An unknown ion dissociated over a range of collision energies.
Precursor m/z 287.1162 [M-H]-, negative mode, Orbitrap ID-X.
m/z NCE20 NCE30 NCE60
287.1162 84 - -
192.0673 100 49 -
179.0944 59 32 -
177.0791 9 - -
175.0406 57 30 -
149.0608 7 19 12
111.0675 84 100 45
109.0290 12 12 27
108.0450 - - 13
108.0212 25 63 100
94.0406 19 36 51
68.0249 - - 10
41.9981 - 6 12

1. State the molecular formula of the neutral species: C14H16N4O3
2. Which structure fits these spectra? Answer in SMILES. CC(NC(=O)C1Oc2ccccc2OC1C)c1ncn[nH]1
